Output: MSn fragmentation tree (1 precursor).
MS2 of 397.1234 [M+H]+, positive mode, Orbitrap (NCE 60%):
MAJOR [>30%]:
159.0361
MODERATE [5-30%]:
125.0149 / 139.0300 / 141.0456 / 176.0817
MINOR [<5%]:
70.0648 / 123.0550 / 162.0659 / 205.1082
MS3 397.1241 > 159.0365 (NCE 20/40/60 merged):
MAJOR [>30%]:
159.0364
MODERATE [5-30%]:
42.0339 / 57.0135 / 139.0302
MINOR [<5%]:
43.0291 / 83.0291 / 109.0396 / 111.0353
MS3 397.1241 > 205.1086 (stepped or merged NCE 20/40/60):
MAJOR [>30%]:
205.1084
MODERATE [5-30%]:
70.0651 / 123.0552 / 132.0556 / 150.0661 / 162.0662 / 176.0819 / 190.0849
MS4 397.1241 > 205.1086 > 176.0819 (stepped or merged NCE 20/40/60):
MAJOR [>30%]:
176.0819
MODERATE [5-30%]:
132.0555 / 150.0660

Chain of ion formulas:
C18H20ClF2N4O2+ -(C12H15ClN2O)-> C6H5F2N2O+
C18H20ClF2N4O2+ -(C8H7ClF2O)-> C10H13N4O+ -(CH3N)-> C9H10N3O+
Give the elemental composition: C18H19ClF2N4O2
Deduced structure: Cn1cc(C(=O)N2CCN(C(=O)Cc3ccc(Cl)cc3)CC2)c(C(F)F)n1
